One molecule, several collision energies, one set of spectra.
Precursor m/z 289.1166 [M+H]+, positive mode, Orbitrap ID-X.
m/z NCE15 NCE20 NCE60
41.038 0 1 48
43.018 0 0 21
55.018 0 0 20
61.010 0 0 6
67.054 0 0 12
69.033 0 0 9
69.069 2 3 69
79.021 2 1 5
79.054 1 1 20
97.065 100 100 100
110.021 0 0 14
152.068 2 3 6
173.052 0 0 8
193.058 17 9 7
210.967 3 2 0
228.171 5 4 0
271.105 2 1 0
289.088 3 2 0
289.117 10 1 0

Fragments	193.058 C7H8F3N2O+, 97.065 C6H9O+, 79.054 C6H7+, 69.069 C5H9+, 67.054 C5H7+, 55.018 C3H3O+, 43.018 C2H3O+, 41.038 C3H5+
Formula	C13H15F3N2O2
Smiles	CC1(C)CC1C(=O)Nc1cccn(CC(F)(F)F)c1=O
